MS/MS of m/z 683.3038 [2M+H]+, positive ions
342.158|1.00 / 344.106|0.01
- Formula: C17H19N5O3
- MS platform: Bruker timsTOF Pro 2
- Energy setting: 20 eV
- CCS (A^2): 241.4
